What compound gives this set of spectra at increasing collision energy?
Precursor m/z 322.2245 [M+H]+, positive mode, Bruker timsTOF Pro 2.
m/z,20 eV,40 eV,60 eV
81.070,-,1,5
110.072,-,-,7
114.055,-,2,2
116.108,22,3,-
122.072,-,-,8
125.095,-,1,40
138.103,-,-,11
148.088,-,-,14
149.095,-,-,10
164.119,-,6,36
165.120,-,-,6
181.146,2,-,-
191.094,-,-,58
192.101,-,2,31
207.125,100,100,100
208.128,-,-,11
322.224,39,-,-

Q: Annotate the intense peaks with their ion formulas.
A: 207.125 C10H15N4O+; 192.101 C11H14NO2+; 191.094 C9H11N4O+; 164.119 C9H14N3+; 148.088 C8H10N3+; 138.103 C7H12N3+; 116.108 C6H14NO+
Q: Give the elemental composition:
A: C16H27N5O2
Q: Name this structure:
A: 2-(2-hydroxyethyl)-N-[3-(propan-2-yl)-5H,6H,7H,8H-[1,2,4]triazolo[4,3-a]pyridin-6-yl]pyrrolidine-1-carboxamide
Q: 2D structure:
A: CC(C)c1nnc2n1CC(NC(=O)N1CCCC1CCO)CC2
